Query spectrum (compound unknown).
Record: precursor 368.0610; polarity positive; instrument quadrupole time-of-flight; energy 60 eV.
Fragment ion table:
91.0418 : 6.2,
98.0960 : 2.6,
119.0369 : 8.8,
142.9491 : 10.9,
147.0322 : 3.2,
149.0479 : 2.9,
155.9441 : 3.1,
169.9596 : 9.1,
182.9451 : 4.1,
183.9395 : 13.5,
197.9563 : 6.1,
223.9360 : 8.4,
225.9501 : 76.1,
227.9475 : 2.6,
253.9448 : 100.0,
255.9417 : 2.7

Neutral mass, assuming [M+H]+: 368.0610 - 1.0073 = 367.0537 Da.
Allowing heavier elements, C15H18BrN3O3 fits at +1.6 ppm (RDBE 8).
Main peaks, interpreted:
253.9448 C9H5BrNO3+, loss of C6H14N2
225.9501 C8H5BrNO2+, loss of C7H14N2O
183.9395 C6H3BrNO+, loss of C9H16N2O2
169.9596 C6H5BrN+, loss of C9H14N2O3
142.9491 C5H4Br+, loss of C10H15N3O3
Fragment-to-structure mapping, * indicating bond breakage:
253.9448 *C(=O)c1cc2c(cc1Br)NC(=O)CO2
225.9501 *c1cc2c(cc1Br)NC(=O)CO2
ID: CC1(C)NCCC1NC(=O)c1cc2c(cc1Br)NC(=O)CO2  FORMULA: C15H18BrN3O3
